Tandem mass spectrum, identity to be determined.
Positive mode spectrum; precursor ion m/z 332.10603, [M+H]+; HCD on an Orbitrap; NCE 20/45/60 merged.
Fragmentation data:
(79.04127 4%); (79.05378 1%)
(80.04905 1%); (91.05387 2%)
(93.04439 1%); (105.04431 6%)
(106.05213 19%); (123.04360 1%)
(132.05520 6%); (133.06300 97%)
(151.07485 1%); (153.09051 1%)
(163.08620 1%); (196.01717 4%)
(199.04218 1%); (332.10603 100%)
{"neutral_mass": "331.0991", "precursor_ion": "C16H18N3O3S+", "fragments": "196.01717 C7H6N3O2S+; 133.06300 C7H7N3+; 132.05520 C7H6N3+", "formula": "C16H17N3O3S", "rdbe": "10", "groups": "aniline nitrogen, sulfonamide, benzene ring, pyridine, pyrazole", "smiles": "CCOc1ccc(S(=O)(=O)Nc2ccn3nccc3c2)cc1C"}
